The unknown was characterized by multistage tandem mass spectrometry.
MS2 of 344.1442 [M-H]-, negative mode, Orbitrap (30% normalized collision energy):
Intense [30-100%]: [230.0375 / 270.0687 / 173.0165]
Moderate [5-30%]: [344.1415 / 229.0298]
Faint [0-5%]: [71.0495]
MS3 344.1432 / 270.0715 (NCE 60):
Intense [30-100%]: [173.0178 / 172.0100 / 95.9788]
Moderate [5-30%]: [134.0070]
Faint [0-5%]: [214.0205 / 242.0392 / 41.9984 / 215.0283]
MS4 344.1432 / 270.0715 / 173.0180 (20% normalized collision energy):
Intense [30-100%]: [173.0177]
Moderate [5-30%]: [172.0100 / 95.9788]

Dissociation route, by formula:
C18H22N3O2S-, minus C4H10O gives C14H12N3OS-, minus C5H7NO gives C9H5N2S-
What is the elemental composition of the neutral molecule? C18H23N3O2S. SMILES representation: CCCCOCCCN1CC(=O)C(c2nc3ccccc3s2)=C1N. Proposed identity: (Chimeric precursor selection).
